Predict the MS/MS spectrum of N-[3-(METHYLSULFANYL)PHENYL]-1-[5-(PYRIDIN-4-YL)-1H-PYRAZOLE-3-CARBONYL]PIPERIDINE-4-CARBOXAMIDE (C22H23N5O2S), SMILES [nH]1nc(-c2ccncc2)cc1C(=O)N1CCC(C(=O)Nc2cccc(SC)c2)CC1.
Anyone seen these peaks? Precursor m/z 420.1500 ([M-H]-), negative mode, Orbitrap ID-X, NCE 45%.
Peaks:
strong (>30%): 138.039 144.057 187.063 281.105
medium (5-30%): 133.077 237.115 249.107 420.151
